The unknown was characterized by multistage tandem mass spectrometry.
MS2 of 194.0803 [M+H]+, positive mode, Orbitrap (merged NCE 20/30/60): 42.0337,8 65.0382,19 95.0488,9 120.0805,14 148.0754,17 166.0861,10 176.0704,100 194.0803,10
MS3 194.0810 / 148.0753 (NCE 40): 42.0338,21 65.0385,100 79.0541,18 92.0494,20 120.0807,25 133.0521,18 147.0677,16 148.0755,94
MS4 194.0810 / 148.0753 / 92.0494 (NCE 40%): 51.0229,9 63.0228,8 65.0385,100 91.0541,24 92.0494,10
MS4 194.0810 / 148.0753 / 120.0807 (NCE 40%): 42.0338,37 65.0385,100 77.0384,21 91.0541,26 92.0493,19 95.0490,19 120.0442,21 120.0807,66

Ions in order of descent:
C10H12NO3+, minus CH2O2 gives C9H10NO+, minus C3H4O gives C6H6N+
C10H12NO3+, minus CH2O2 gives C9H10NO+, minus CO gives C8H10N+
Give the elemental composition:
C10H11NO3
Identify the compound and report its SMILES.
CN1CCOc2c(C(=O)O)cccc21
